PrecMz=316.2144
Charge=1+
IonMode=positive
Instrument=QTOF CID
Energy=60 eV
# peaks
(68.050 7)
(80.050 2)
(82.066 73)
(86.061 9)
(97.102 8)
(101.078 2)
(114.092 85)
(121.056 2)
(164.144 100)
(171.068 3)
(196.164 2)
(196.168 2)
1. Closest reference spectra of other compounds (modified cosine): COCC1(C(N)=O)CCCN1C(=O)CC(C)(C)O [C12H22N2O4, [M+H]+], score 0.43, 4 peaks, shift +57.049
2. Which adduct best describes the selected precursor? [M+H]+
3. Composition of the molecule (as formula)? C17H25N5O
4. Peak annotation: 171.068 C9H7N4+; 164.144 C11H18N+; 114.092 C6H12NO+; 97.102 C7H13+; 86.061 C4H8NO+; 82.066 C5H8N+; 68.050 C4H6N+
5. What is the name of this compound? (2S,4R)-1-(2-cyclopentylethyl)-4-methoxy-2-{[1,2,4]triazolo[4,3-a]pyrazin-3-yl}pyrrolidine
6. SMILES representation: n1nc2cnccn2c1C1CC(OC)CN1CCC1CCCC1
